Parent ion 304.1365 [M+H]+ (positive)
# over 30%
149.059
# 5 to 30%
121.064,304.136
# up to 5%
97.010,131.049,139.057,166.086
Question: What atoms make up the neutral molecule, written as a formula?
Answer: C17H21NO2S
Question: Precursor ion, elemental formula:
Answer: C17H22NO2S+
Question: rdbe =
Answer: 8
Question: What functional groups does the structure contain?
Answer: amide, benzene ring, thiophene
Question: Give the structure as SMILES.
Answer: CCOc1ccccc1C(=O)NCC(C)(C)c1ccsc1
Question: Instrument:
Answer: Orbitrap ID-X
Question: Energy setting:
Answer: NCE 20
